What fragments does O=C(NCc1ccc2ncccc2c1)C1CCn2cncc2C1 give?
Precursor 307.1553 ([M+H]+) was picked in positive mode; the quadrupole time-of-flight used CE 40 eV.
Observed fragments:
{81.047, 18.8}
{94.064, 21.3}
{104.048, 18.7}
{115.053, 23.9}
{121.077, 87.4}
{142.066, 89.1}
{143.059, 29.8}
{159.093, 37.6}
{189.103, 5.1}
{307.154, 100.0}
Collision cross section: 186.4
